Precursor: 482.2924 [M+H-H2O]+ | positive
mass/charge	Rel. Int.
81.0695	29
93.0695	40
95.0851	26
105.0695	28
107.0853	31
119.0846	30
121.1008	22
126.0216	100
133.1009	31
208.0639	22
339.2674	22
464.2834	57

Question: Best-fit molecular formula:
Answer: C26H45NO6S
Question: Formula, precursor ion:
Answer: C26H44NO5S+
Question: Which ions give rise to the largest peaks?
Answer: 464.2834 C26H42NO4S+; 133.1009 C10H13+; 126.0216 C2H8NO3S+; 107.0853 C8H11+; 93.0695 C7H9+
Question: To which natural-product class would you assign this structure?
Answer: Terpenoids / Steroids / Cholane steroids
Question: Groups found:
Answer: amide, alcohol, sulfonic acid, steroid-type tetracycle
Question: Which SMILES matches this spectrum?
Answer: OS(=O)(=O)CCNC(=O)CCC(C)C1CCC2C3C(O)CC4CC(O)CCC4(C)C3CCC12C
Question: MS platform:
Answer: Orbitrap ID-X
Question: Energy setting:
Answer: merged NCE 15/20/60
